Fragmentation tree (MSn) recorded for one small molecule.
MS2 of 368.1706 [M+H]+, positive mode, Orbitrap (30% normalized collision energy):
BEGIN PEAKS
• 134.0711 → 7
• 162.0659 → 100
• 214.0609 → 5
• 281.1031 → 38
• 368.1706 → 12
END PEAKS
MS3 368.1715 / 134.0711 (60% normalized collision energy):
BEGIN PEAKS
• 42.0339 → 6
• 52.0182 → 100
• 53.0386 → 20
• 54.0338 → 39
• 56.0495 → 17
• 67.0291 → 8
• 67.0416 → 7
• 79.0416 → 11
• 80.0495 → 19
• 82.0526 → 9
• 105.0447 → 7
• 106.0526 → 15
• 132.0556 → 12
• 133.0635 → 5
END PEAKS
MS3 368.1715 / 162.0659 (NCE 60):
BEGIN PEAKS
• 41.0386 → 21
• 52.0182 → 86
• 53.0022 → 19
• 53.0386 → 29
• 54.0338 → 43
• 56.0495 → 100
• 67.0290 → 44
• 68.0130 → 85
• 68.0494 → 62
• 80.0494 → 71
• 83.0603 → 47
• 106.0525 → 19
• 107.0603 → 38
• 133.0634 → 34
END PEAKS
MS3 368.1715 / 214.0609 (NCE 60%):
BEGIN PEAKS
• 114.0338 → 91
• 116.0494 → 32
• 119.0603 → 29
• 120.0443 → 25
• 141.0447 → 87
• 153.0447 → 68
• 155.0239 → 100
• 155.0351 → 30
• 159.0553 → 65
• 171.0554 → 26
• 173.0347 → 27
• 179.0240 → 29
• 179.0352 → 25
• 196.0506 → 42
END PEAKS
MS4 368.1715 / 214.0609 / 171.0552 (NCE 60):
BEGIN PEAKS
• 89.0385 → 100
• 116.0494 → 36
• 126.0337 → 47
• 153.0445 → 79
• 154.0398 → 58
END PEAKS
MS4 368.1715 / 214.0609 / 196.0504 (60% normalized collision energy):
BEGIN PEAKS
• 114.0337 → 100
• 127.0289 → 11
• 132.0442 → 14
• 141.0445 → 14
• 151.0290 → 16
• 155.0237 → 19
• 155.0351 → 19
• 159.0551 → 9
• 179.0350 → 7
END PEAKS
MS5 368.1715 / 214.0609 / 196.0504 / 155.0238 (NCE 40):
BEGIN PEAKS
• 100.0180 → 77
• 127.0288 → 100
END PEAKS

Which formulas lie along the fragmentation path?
C19H22N5O3+, minus C12H14N2O3 gives C7H8N3+
C19H22N5O3+, minus C11H14N2O2 gives C8H8N3O+
Best-fit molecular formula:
C19H21N5O3
Inferred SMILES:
Nc1nc(C2CC2)ncc1C(=O)Nc1cccc(C(=O)N2CCOCC2)c1
